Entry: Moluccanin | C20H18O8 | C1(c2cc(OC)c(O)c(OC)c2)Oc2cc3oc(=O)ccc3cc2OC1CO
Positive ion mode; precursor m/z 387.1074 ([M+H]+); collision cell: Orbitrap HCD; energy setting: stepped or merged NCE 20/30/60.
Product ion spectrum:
# INTENSE (30-100%)
191.070 [C11H11O3+]; 369.097 [C20H17O7+]
# MODERATE (5-30%)
103.054 [C8H7+]; 118.041 [C8H6O+]; 130.041 [C9H6O+]; 131.049 [C9H7O+]; 132.057 [C9H8O+]; 176.047 [C10H8O3+]; 177.055 [C10H9O3+]; 179.034 [C9H7O4+]; 192.078 [C11H12O3+]; 387.107 [C20H19O8+]
